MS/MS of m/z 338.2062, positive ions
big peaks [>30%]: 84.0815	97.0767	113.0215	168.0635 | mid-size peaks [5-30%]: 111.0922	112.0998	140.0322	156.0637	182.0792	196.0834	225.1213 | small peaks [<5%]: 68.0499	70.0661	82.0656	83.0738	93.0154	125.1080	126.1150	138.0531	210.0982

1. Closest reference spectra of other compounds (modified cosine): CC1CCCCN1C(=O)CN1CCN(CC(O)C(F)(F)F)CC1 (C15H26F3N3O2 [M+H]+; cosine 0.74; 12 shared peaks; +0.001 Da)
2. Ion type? [M+H]+
3. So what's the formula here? C15H26F3N3O2
4. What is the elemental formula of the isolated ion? C15H27F3N3O2+
5. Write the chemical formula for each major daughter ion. 168.0635 C6H9F3NO+; 113.0215 C3H4F3O+; 84.0815 C5H10N+
6. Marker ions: 84.0815 = tetrahydropyridinium (piperidine type)
7. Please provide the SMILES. CC(C(=O)N1CCCCC1)N1CCN(CC(O)C(F)(F)F)CC1
8. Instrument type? Bruker timsTOF Pro 2
9. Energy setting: 60 eV
10. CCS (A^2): 179.4
